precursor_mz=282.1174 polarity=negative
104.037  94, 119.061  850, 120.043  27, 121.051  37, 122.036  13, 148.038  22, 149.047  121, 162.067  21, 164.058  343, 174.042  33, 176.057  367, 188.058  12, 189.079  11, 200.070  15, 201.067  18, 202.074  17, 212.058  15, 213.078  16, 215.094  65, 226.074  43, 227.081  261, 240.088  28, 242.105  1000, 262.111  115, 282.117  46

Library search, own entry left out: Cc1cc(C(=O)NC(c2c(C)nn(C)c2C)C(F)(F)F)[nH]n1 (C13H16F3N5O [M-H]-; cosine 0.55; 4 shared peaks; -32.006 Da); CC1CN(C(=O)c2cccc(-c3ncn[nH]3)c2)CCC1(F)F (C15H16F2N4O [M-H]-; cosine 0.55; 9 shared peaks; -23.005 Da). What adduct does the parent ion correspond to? [M-H]-. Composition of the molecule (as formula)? C12H15F2N5O. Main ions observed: 262.111 C12H13FN5O-; 242.105 C12H12N5O-; 227.081 C11H9N5O-; 226.074 C11H8N5O-; 215.094 C11H11N4O-; 176.057 C7H6N5O-; 164.058 C6H6N5O-; 149.047 C6H5N4O-. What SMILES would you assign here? CC1CN(c2nc3c(cnn3C)c(=O)[nH]2)CCC1(F)F. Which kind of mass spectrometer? Bruker timsTOF Pro 2. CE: 40 eV. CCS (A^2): 163.3.
